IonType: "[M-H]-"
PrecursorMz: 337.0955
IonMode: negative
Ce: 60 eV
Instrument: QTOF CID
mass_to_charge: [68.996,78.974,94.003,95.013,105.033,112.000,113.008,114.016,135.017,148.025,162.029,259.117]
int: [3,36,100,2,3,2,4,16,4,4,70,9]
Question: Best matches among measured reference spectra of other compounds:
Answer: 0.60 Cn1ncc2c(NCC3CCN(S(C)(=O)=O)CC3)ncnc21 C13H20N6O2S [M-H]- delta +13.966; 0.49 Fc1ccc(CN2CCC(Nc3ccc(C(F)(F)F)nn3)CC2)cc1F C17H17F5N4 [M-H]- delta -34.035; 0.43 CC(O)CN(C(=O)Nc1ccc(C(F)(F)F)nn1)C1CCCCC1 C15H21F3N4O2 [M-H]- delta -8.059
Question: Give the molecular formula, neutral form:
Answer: C12H17F3N4O2S
Question: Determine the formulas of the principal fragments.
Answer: 259.117 C11H14F3N4-; 162.029 C5H3F3N3-; 114.016 C5H2F2N-; 78.974 HNO2S-; 68.996 CF3-
Question: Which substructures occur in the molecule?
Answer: sulfonamide, trifluoromethyl
Question: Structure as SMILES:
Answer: CS(=O)(=O)NC1CCCC1CNc1ccc(C(F)(F)F)nn1
